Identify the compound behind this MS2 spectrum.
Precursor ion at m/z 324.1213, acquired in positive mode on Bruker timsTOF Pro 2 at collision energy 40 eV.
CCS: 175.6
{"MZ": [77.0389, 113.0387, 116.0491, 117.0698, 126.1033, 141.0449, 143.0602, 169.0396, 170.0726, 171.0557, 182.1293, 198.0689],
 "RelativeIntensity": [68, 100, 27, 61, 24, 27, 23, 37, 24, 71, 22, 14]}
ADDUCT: [M+H]+
NEUTRAL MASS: 323.1131
PRECURSOR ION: C15H14N7O2+
FRAGMENTS: 77.0389 C6H5+
DIAGNOSTIC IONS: 77.0389 = phenyl
FORMULA: C15H13N7O2
RDBE: 13
GROUPS: benzene ring; pyrazole
SMILES: CCc1noc(Cn2nnc3c(cnn3-c3ccccc3)c2=O)n1
